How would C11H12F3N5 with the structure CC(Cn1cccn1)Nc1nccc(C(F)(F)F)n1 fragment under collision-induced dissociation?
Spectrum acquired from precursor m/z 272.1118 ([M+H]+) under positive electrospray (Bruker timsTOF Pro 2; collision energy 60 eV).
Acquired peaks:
ms2 <- data.frame(mz_array = c(188.044, 176.043, 169.045, 168.039, 164.043, 156.037, 147.017, 144.037, 143.041, 129.026, 119.048, 117.026, 106.040, 102.015, 94.040, 93.045, 79.029, 67.029),
  intensity_array = c(0.223, 0.218, 0.184, 0.064, 0.203, 0.170, 0.137, 0.923, 0.057, 0.245, 0.227, 1.000, 0.056, 0.312, 0.944, 0.119, 0.091, 0.121),
  annotation = c("C7H5F3N3+", "C6H5F3N3+", "C7H5F2N3+", "C7H4F2N3+", "C5H5F3N3+", "C6H4F2N3+", "C5H2F3N2+", "C5H4F2N3+", NA, "C5H3F2N2+", "C6H5N3+", NA, "C5H4N3+", NA, "C4H4N3+", "C5H5N2+", "C4H3N2+", "C3H3N2+"))
CCS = 149.4
